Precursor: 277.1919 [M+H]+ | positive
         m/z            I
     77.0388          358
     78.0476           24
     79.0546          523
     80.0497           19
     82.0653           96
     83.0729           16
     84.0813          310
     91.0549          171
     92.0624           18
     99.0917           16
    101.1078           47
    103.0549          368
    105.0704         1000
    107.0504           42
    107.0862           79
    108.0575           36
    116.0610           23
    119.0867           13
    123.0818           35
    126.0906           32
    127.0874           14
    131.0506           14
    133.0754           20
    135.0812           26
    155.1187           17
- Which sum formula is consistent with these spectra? C16H24N2O2
- Which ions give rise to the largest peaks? 105.0704 C8H9+; 103.0549 C8H7+; 79.0546 C6H7+
- SMILES: Cc1ccc(OCCC(=O)N2CCC(CN)C2)cc1C
- Instrument: Bruker timsTOF Pro 2
- CE: 60 eV
- CCS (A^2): 166.8
